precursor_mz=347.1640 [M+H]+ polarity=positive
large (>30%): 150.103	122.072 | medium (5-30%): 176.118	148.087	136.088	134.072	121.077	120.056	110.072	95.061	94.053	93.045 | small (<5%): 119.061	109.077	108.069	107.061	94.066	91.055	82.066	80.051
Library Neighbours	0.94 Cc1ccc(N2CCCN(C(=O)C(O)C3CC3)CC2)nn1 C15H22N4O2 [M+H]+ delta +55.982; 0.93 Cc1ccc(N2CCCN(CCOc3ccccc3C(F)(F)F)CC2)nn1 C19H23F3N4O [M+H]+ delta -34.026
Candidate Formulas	C18H23ClN4O (+2.0 ppm), C17H24F2O5 (-7.1 ppm), C11H28ClN4O4P (+8.8 ppm); 65 CHNOPSFCl formulas within 10 ppm
Formula	C18H23ClN4O
Groups	tertiary amine, benzene ring, aryl chloride
Smiles	Cc1ccc(N2CCCN(CCOc3ccccc3Cl)CC2)nn1
Instrument	Bruker timsTOF Pro 2
Collision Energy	60 eV
Ccs	172.3
